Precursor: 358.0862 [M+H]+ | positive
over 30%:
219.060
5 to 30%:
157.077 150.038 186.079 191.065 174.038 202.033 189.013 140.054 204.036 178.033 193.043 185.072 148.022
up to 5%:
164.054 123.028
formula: C17H15N3O4S
smiles: Cc1ccc(-c2ccc(=O)n(CCOc3ccccc3[N+](=O)[O-])n2)s1
instrument: Bruker timsTOF Pro 2
collision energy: 40 eV
ccs: 179.7
